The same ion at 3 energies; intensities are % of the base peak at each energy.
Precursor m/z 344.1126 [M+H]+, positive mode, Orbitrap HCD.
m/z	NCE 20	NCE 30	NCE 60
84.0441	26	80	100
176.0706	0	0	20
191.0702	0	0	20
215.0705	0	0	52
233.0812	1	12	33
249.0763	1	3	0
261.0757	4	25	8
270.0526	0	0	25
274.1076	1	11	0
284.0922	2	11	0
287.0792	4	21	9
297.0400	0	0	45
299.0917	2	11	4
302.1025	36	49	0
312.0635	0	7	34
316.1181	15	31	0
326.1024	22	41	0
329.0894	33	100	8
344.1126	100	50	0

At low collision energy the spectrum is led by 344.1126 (C18H18NO6+); at high energy, 84.0441 (C4H6NO+) takes over.
1. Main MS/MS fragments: 329.0894 C17H15NO6+, 326.1024 C18H16NO5+, 316.1181 C17H18NO5+, 312.0635 C17H12O6+, 302.1025 C16H16NO5+, 299.0917 C17H15O5+, 297.0400 C16H9O6+, 287.0792 C15H13NO5+
2. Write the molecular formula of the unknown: C18H17NO6
3. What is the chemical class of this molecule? Benzene and substituted derivatives
4. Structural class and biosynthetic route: Polyketides > Aromatic polyketides
5. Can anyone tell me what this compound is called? Usenamine A
6. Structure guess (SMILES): CC12C(=O)C(=C(C)N)C(=O)C=C1Oc1c(C(C)=O)c(O)c(C)c(O)c12
7. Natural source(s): Dolichousnea longissima
